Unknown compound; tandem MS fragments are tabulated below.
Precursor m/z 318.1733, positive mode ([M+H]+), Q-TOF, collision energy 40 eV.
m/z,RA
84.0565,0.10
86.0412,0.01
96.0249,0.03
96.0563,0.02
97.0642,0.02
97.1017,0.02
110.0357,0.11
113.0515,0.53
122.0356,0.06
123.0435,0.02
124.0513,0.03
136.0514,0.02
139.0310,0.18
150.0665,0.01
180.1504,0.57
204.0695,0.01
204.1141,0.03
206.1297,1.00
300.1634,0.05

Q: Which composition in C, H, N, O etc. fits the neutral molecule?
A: C16H20FN5O
Q: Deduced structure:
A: c1c(CC2CCCCC2)n[nH]c1NC(=O)Nc1cncc(F)c1
